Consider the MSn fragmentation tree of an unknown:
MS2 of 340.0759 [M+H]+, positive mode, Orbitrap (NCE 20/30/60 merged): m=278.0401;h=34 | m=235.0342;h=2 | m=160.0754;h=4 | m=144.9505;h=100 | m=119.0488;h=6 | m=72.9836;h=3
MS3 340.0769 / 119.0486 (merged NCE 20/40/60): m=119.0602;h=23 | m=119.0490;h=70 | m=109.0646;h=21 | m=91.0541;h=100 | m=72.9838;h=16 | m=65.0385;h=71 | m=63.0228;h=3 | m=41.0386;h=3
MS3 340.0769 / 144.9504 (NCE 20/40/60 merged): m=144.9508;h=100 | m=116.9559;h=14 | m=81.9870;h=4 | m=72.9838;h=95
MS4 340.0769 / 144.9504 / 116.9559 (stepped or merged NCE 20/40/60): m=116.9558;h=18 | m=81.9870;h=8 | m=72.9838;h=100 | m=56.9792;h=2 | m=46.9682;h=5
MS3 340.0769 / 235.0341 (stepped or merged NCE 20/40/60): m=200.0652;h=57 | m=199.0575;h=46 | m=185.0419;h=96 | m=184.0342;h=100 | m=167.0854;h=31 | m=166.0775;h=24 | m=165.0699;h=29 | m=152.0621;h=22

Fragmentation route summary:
C16H19ClNO3S+, minus C8H12ClNO2S gives C8H7O+
C16H19ClNO3S+, minus C11H17NO2 gives C5H2ClOS+, minus CO gives C4H2ClS+
Question: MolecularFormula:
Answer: C16H18ClNO3S
Question: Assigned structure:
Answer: Cc1ccc(C(CNC(=O)c2ccc(Cl)s2)OCCO)cc1
